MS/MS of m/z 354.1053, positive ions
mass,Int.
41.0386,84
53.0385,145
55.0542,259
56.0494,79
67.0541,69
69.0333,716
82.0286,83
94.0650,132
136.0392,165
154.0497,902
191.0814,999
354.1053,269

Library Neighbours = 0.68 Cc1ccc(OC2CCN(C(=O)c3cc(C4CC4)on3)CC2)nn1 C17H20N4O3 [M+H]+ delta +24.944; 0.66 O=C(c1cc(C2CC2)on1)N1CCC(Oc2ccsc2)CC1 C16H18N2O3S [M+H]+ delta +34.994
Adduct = [M+H]+
Neutral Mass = 353.0987
Formula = C16H14F3N3O3
Precursor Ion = C16H15F3N3O3+
Fragments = 191.0814 C10H11N2O2+, 136.0392 C7H6NO2+, 94.0650 C6H8N+, 82.0286 C4H4NO+, 69.0333 C4H5O+, 56.0494 C3H6N+, 41.0386 C3H5+
Rdbe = 10
Groups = amide; pyridine; trifluoromethyl
Smiles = O=C(c1cc(C2CC2)on1)N1CC(Oc2ccnc(C(F)(F)F)c2)C1
Instrument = Orbitrap ID-X, MSn scans merged into one pseudo-MS2
Collision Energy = merged NCE 20/30/40/60
